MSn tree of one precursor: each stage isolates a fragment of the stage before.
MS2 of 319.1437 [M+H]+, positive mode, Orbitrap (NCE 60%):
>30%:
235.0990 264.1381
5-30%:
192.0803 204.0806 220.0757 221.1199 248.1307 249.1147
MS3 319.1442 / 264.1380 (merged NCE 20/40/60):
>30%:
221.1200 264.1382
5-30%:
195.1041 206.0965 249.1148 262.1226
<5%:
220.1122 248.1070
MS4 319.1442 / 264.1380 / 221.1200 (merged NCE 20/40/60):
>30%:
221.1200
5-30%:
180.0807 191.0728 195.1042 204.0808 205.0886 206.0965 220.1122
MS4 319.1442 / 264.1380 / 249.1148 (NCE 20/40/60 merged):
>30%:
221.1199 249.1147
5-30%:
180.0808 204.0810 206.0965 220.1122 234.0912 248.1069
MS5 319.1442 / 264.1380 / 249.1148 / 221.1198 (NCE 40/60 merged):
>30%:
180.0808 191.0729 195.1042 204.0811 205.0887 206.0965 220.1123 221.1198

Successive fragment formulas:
C20H19N2O2+, minus C2HNO gives C18H18NO+, minus C2H3O gives C16H15N+
C20H19N2O2+, minus C2HNO gives C18H18NO+, minus CH3 gives C17H15NO+, minus CO gives C16H15N+
- Predicted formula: C20H18N2O2
- Structure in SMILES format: COc1cccc(-c2cc(C(=O)NC3CC3)c3ccccc3n2)c1
- Molecule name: N-cyclopropyl-2-(3-methoxyphenyl)quinoline-4-carboxamide
